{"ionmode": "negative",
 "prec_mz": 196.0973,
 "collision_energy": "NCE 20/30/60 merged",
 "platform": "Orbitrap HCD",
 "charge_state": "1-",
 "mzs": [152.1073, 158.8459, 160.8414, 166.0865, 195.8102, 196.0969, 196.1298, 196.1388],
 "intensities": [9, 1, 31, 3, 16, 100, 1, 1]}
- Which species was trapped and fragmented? [M-H]-
- Formula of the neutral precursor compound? C10H15NO3
- Exercise: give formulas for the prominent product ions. 166.0865 C9H12NO2-; 152.1073 C9H14NO-
- Functional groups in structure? carboxylic acid; lactam
- Inferred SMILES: O=C(O)C1CC(=O)N(C2CCCC2)C1
